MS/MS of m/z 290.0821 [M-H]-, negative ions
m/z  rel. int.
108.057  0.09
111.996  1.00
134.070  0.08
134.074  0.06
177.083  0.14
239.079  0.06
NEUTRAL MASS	291.0887
CANDIDATE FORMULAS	C10H17N3O5S (+1.7 ppm), C13H14ClN5O (+2.4 ppm), C9H19ClFNO6 (+3.0 ppm); 42 CHNOPSFCl formulas within 10 ppm
FORMULA	C13H14ClN5O
FRAGMENTS	134.070 C7H8N3-; 111.996 C5H3ClN-; 108.057 C5H6N3-
GROUPS	amide, pyridine, aryl chloride
SMILES	c12nnc(C(C)NC(=O)c3ccncc3Cl)n1CCC2
INSTRUMENT	Bruker timsTOF Pro 2
COLLISION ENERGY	40 eV
CCS	166.9
